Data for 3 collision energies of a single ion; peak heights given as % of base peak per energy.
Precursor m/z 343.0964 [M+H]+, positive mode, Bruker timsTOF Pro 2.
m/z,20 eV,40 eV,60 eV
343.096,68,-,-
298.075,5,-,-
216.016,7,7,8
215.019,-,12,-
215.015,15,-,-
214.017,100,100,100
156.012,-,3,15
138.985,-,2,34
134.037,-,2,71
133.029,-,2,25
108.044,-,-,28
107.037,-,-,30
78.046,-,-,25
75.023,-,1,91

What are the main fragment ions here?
214.017 C8H8NO4S+, 156.012 C6H6NO2S+, 138.985 C6H3O2S+, 134.037 C8H6O2+, 133.029 C8H5O2+, 108.044 C6H6NO+, 78.046 C6H6+, 75.023 C6H3+
Composition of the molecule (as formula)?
C14H18N2O6S
Proposed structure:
COc1ccc(S(N)(=O)=O)cc1C(=O)N1CCC(C)(C(=O)O)C1
